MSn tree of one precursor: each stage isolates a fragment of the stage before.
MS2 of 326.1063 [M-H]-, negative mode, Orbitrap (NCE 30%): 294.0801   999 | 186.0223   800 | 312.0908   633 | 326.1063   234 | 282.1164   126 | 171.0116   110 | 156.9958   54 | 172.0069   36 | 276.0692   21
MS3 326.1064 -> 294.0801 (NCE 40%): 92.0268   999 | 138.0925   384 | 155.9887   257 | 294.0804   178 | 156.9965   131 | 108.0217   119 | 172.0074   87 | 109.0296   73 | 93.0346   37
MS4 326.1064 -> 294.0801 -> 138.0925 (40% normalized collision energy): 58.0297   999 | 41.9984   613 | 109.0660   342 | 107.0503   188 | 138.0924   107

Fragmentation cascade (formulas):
C15H20NO5S- -(CH4O)-> C14H16NO4S- -(C6H4O3S)-> C8H12NO-
1. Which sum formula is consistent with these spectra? C15H21NO5S
2. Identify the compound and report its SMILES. COc1cccc(S(=O)(=O)N2CCC(CCC(=O)O)CC2)c1
